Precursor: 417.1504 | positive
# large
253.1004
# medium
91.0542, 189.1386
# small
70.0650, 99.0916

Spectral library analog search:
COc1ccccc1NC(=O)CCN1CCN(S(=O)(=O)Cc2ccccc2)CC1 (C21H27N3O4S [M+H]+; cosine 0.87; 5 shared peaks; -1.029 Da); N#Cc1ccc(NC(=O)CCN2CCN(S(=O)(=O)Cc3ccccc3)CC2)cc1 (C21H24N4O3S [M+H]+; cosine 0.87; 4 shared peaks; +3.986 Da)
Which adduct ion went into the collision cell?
[M+H]+
Neutral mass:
416.1431
Chemical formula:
C19H21FN6O2S
Are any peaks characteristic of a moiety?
91.0542 = benzyl/tropylium
Predicted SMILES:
O=S(=O)(Cc1ccccc1)N1CCN(Cc2nnnn2-c2cccc(F)c2)CC1
Instrument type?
Orbitrap ID-X
Which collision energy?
NCE 20
